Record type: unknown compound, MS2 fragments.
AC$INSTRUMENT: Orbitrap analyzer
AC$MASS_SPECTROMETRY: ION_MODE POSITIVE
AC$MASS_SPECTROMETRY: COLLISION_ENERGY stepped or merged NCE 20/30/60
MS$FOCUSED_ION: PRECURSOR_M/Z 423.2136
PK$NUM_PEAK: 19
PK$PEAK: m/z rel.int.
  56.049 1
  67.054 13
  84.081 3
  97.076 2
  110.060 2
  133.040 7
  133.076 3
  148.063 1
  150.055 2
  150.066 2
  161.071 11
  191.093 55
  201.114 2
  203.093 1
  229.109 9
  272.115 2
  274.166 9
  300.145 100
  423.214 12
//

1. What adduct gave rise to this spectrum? [M+H]+
2. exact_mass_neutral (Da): 422.2066
3. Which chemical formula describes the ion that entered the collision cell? C22H27N6O3+
4. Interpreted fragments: 300.145 C15H18N5O2+; 229.109 C12H13N4O+; 191.093 C9H11N4O+; 161.071 C9H9N2O+; 67.054 C5H7+
5. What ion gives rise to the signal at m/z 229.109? C12H13N4O+
6. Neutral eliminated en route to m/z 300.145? C7H9NO
7. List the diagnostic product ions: 84.081 = tetrahydropyridinium (piperidine type)
8. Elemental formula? C22H26N6O3
9. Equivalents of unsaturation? 13
10. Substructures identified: methoxy, urea, benzene ring, piperidine, pyrazole
11. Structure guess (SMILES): COc1ccccc1NC(=O)N1CCC(n2nc(-n3nc(C)cc3C)ccc2=O)CC1
